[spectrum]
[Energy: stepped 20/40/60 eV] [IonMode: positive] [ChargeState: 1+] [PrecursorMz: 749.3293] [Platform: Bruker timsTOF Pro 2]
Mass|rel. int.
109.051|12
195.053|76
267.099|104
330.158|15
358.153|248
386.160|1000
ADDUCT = [2M+Na]+
FORMULA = C20H21N5O2
SMILES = CN(C)C(=O)Cn1cc(C(=O)Nc2ccccc2Cc2ccccc2)nn1
